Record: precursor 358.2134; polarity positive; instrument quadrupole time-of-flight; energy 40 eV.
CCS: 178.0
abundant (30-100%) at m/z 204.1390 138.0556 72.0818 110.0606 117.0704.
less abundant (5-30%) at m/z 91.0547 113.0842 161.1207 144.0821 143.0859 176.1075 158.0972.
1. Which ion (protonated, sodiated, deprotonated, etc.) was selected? [M+H]+
2. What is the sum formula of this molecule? C20H27N3O3
3. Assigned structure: CCN1CCOC(CNC(=O)Cc2c(C)noc2C)C1c1ccccc1
4. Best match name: 2-(3,5-dimethyl-1,2-oxazol-4-yl)-N-{[(2S,3S)-4-ethyl-3-phenylmorpholin-2-yl]methyl}acetamide
